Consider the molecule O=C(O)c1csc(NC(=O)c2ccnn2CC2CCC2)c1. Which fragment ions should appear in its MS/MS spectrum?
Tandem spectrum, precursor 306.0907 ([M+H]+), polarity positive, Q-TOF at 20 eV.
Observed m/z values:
[95.024,47] [C4H3N2O+]; [126.001,100] [C5H4NOS+]; [220.017,12] [C9H6N3O2S+]; [238.028,26] [C9H8N3O3S+]; [306.089,5] [C14H16N3O3S+]
